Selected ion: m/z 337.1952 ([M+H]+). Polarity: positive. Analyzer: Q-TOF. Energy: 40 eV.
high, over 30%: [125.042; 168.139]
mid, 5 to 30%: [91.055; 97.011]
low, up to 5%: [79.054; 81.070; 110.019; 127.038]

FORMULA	C18H28N2O2S
SMILES	CCc1ccc(CNC(=O)CN2CCC3(CCOCC3)CC2)s1
NAME	N-[(5-ethylthiophen-2-yl)methyl]-2-{3-oxa-9-azaspiro[5.5]undecan-9-yl}acetamide
